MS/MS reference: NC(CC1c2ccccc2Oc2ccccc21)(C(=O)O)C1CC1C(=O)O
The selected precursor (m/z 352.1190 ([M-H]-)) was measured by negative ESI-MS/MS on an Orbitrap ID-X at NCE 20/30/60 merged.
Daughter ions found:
INTENSE (>30%) at m/z 59.0135 [C2H3O2-]	93.0343 [C6H5O-]	308.1280 [C19H18NO3-]	352.1174 [C20H18NO5-].
MODERATE (5-30%) at m/z 71.0135 [C3H3O2-]	114.0556 [C5H8NO2-]	119.0502 [C8H7O-]	180.0579 [C13H8O-]	181.0655 [C13H9O-]	193.0655 [C14H9O-]	195.0811 [C14H11O-]	236.1072 [C16H14NO-]	262.1228 [C18H16NO-]	290.1175 [C19H16NO2-].
FAINT (<5%) at m/z 68.0502 [C4H6N-]	96.0452 [C5H6NO-]	112.0401 [C5H6NO2-]	234.0917 [C16H12NO-]	247.1117 [C18H15O-]	288.1022 [C19H14NO2-].
